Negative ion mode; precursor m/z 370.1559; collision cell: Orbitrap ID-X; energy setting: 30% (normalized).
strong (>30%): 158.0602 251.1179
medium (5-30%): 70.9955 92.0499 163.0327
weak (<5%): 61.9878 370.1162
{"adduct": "[M-H]-", "formula": "C23H21N3O2", "name": "2-(2-Methyl-4-oxo-3-phenyl-1,2,3,4-tetrahydro-2-quinazolinyl)-N-phenylacetamide", "smiles": "CC1(CC(=O)Nc2ccccc2)Nc2ccccc2C(=O)N1c1ccccc1"}
